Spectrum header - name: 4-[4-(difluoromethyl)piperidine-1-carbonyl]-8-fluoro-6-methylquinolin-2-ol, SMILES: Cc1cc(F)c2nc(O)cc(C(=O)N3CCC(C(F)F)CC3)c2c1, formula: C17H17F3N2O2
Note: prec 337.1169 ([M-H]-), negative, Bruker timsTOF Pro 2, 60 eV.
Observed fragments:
s, >30%: 148.0563 [C9H7FN-], 156.0447 [C10H6NO-], 176.0516 [C10H7FNO-] | m, 5-30%: 128.0499 [C9H6N-], 147.0485 [C9H6FN-], 163.0429, 175.0434 [C10H6FNO-], 227.0620, 243.0578 [C13H8FN2O2-] | w, <5%: 155.0378 [C10H5NO-], 174.0721, 189.0595 [C11H8FNO-], 190.0670 [C11H9FNO-], 202.0654, 215.0633, 289.1154 [C16H15F2N2O-], 309.1235 [C16H16F3N2O-], 317.1104 [C17H15F2N2O2-]
